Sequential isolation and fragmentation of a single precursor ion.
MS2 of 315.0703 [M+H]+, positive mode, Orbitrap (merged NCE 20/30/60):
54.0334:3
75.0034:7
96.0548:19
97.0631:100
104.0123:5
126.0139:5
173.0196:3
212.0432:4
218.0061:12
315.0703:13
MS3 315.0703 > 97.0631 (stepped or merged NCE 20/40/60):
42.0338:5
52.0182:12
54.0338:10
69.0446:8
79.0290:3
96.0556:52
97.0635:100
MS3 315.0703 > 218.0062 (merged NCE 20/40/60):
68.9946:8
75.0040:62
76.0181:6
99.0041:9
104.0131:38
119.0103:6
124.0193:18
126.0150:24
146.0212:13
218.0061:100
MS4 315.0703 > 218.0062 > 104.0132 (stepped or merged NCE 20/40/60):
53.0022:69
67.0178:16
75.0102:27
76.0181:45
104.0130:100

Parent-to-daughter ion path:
C12H10F3N4O3+ -(C8H3F3NO3)-> C4H7N3+
C12H10F3N4O3+ -(C4H7N3)-> C8H3F3NO3+ -(C2HF3O2)-> C6H2NO+
Formula	C12H9F3N4O3
Smiles	Cn1ccc(NC(=O)c2ccc(C(F)(F)F)cc2[N+](=O)[O-])n1
